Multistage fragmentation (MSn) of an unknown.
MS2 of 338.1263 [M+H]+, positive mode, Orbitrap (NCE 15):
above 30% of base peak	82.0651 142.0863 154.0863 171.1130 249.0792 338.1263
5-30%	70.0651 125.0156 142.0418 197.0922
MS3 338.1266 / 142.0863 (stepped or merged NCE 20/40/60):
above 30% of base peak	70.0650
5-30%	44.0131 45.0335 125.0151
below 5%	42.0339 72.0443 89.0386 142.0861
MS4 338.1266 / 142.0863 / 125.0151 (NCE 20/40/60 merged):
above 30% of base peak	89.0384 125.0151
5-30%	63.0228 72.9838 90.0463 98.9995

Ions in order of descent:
C16H21ClN3O3+, minus C9H9ClN2O gives C7H12NO2+
{"formula": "C16H20ClN3O3", "smiles": "CC1OC2(CCN(C(=O)NCc3ccccc3Cl)CC2)NC1=O"}
